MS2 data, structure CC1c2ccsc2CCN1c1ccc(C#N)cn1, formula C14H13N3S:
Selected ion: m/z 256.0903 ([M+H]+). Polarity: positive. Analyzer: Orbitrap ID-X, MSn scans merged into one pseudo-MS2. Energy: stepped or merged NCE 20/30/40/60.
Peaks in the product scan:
Ion m/z|I
76.0181|41
97.0105|34
103.0290|23
111.0261|36
132.0555|100
137.0418|86
256.0903|36
